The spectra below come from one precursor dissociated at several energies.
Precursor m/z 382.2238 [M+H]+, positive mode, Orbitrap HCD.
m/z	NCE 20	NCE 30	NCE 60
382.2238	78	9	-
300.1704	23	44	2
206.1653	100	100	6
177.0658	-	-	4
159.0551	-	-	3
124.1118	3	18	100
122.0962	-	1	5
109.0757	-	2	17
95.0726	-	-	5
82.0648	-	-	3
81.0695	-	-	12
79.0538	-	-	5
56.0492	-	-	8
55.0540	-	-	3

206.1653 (C12H20N3+) is most intense at low collision energy but is overtaken by 124.1118 (C8H14N+) at high collision energy.
Formula	C21H27N5O2
Smiles	COc1ccc2c(=O)n(CC3CCN(CCn4cc(C)cn4)CC3)cnc2c1
